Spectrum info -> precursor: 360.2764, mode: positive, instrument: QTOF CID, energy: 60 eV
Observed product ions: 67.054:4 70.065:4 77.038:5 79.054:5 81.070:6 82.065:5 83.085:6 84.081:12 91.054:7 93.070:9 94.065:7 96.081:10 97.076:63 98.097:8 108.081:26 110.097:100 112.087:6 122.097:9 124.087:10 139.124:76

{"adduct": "[M+H]+", "formula": "C20H33N5O", "precursor_ion": "C20H34N5O+", "fragments": "139.124 C8H15N2+; 124.087 C6H10N3+; 110.097 C7H12N+; 108.081 C7H10N+; 84.081 C5H10N+", "smiles": "CC(C)c1nc(CN2C3CCCC2CN(C(=O)CCC2(C)CC2)C3)n[nH]1"}
